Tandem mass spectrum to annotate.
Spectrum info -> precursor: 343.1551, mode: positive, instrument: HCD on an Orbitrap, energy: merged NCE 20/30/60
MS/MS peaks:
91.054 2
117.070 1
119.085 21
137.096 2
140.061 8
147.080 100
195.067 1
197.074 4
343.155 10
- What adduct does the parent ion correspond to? [M+H]+
- Looking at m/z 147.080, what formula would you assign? C10H11O+
- Assign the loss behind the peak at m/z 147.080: C8H9FN4O
- Chemical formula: C18H19FN4O2
- Groups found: amide, lactam, benzene ring, piperazine, pyrimidine, aryl fluoride
- What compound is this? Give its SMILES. Cc1cc(C)c(C(=O)N2CCN(c3ncc(F)cn3)C(=O)C2)c(C)c1
- So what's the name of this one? 1-(5-Fluoropyrimidin-2-yl)-4-(2,4,6-trimethylbenzoyl)piperazin-2-one
